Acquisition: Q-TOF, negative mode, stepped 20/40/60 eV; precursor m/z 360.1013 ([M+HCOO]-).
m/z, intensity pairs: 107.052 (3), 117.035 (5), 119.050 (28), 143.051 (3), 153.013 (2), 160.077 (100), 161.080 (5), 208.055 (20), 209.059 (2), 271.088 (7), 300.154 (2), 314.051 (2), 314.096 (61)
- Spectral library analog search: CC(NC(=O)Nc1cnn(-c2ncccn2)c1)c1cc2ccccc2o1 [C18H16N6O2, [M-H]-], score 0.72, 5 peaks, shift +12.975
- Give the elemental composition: C16H17N3O2S
- For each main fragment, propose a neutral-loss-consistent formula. 314.096 C16H16N3O2S-, 160.077 C10H10NO-, 143.051 C10H7O-, 119.050 C8H7O-, 117.035 C8H5O-
- SMILES: c1(C(C)NC(=O)NCc2ncc(C)s2)cc2ccccc2o1
